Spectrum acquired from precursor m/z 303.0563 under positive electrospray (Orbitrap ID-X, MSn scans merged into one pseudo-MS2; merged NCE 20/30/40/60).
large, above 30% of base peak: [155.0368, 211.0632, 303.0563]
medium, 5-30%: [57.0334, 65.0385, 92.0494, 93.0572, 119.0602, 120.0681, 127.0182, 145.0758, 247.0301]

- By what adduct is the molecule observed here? [M+H]+
- What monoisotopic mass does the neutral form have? 302.0492
- Give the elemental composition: C12H15ClN2O3S
- rdbe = 6
- Connectivity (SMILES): CCC(=O)Nc1ccc(Cl)c(N2CCCS2(=O)=O)c1
